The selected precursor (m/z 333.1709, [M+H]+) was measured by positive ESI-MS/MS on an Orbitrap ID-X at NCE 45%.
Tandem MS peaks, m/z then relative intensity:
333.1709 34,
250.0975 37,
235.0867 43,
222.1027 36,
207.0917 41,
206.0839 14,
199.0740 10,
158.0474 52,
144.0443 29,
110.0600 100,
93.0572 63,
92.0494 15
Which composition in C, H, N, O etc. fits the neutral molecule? C20H20N4O. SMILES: CCCCc1nnc(-c2cc3ccccc3n2Cc2ccccn2)o1.
